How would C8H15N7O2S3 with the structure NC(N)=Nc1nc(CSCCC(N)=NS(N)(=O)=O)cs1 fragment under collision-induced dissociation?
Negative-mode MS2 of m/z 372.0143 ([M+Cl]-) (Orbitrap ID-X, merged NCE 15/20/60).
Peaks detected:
372.012 2
336.036 40
293.040 3
240.038 18
187.011 14
148.018 100
113.942 3
111.002 5
94.992 25
77.965 9
57.975 3
